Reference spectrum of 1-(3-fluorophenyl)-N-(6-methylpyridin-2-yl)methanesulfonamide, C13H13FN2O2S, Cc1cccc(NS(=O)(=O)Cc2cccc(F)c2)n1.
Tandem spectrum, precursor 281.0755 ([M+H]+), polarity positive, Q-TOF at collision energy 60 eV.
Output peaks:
80.0497:6 81.0574:5 83.0293:46 89.0387:4 92.0506:2 109.0453:100
Collision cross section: 152.3
